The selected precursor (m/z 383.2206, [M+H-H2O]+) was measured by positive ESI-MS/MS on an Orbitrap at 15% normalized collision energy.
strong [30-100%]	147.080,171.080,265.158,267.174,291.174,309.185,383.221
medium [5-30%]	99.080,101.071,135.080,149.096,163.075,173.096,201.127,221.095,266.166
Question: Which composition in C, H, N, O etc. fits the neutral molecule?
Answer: C24H32O5
Question: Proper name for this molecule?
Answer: deprodone propionate
Question: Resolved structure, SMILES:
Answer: CCC(=O)OC1(C(C)=O)CCC2C3CCC4=CC(=O)C=CC4(C)C3C(O)CC21C
